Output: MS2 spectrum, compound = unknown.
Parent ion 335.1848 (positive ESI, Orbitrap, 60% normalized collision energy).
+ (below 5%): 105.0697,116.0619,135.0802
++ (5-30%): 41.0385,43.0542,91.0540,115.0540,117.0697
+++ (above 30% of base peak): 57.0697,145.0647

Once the [M+H]+ adduct is accounted for, M = 335.1848 - 1.0073 = 334.1775 Da.
Entry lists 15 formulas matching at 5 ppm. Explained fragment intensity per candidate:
C13H19FN10 -0.9 ppm, 54%
C19H26O5 -1.5 ppm, 100%
C20H27FOS +2.6 ppm, 100%
C20H30S2 -4.1 ppm, 54%
Fragment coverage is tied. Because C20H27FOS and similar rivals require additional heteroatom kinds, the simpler C19H26O5 is chosen (-1.5 ppm; RDBE 7).
Sub-formulas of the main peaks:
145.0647 C10H9O+, loss of C9H18O4
117.0697 C9H9+, loss of C10H18O5
115.0540 C9H7+, loss of C10H20O5
91.0540 C7H7+, loss of C12H20O5
57.0697 C4H9+, loss of C15H18O5; butyl cation
Explained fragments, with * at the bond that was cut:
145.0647 *CC1(c2ccc(C)cc2*)CO1
91.0540 *c1ccc(C)cc1*
57.0697 *C(C)CC
These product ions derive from CCC(C)C(=O)Oc1cc(C)ccc1C1(COC(=O)C(C)C)CO1, molecular formula C19H26O5.
